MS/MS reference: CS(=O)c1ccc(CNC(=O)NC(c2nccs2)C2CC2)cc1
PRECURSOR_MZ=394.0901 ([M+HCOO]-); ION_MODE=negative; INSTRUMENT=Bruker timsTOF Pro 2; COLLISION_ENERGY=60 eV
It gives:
mz_array = [83.9919, 118.0296, 120.0449, 121.0392, 122.0491, 150.0020, 162.0678, 179.0052]
intensity_array = [0.29, 0.23, 0.08, 0.06, 0.10, 1.00, 0.07, 0.18]
label = ["C3H2NS-", "", "", "", "", "C7H4NOS-", "", "C8H5NO2S-"]
Collision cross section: 196.0
